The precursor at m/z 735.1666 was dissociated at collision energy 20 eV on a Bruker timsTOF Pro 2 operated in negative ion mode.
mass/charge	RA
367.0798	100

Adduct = [2M-H]-
Neutral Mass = 368.0864
Formula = C16H20N2O4S2
